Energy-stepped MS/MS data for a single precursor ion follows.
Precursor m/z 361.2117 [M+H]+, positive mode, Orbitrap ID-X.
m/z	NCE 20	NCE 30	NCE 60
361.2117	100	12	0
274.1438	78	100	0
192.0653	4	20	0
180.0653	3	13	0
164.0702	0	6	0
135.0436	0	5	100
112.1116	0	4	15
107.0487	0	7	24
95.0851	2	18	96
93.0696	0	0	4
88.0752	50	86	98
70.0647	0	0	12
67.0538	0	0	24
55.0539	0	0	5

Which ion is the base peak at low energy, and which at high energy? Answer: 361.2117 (C20H29N2O4+) and 135.0436 (C8H7O2+), respectively.
Fragments	274.1438 C16H20NO3+; 192.0653 C10H10NO3+; 180.0653 C9H10NO3+; 135.0436 C8H7O2+; 112.1116 C7H14N+; 107.0487 C7H7O+; 95.0851 C7H11+; 88.0752 C4H10NO+
Formula	C20H28N2O4
Smiles	O=C(NCC1(N2CCOCC2)CCCCC1)C1COc2ccccc2O1
